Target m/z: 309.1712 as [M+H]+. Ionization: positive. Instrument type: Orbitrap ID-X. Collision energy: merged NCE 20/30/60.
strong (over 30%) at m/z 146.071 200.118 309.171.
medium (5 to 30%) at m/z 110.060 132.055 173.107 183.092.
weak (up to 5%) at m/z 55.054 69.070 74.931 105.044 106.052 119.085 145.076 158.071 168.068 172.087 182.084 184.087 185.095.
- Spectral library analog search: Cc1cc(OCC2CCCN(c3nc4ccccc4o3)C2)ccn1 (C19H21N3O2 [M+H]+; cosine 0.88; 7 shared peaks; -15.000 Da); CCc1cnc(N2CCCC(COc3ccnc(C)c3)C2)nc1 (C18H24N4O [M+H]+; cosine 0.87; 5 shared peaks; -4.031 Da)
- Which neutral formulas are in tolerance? C18H20N4O (+0.7 ppm), C10H21F5N4O (+1.2 ppm), C14H25FO6 (+1.3 ppm), C15H29FOS2 (-1.5 ppm), C18H28S2 (+2.2 ppm); 11 CHNOPSFCl formulas within 5 ppm
- Determine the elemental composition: C18H20N4O
- Which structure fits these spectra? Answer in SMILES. C1CCN(c2cccnc2C#N)CC1COc1ccnc(C)c1
